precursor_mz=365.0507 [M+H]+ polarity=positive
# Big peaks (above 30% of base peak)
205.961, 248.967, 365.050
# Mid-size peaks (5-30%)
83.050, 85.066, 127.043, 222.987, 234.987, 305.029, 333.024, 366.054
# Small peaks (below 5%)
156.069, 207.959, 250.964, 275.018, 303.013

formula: C16H17BrN2O3
fragments: 333.024 C15H14BrN2O2+, 305.029 C14H14BrN2O+, 248.967 C10H6BrN2O+, 234.987 C10H8BrN2+, 222.987 C9H8BrN2+, 205.961 C9H5BrN+, 85.066 C5H9O+, 83.050 C5H7O+
groups: amide, methoxy, benzene ring, pyridine, aryl bromide
smiles: COC(C(=O)Nc1nccc2cc(Br)ccc12)C1CCOC1
instrument: Bruker timsTOF Pro 2
collision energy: 20/40/60 eV combined
